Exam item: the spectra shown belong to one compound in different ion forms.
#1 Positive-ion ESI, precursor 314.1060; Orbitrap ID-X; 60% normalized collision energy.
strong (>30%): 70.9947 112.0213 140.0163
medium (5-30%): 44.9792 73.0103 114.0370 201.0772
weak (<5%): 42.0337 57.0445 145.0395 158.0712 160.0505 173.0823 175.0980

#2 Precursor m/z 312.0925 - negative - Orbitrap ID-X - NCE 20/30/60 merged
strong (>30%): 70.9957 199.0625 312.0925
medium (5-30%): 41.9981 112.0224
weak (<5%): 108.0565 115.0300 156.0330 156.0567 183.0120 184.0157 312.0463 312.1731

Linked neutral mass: 313.0987 from 314.1060 as [M+H]+, 313.0998 from 312.0925 as [M-H]-
Give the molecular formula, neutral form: C15H15N5OS
Assigned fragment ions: from the [M-H]- precursor, 199.0625 C10H7N4O-; 156.0567 C9H6N3-; 112.0224 C5H6NS-; 41.9981 CNO-
Structural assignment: Cc1nc(-c2cccc(NC(=O)c3sc(C)nc3C)c2)n[nH]1
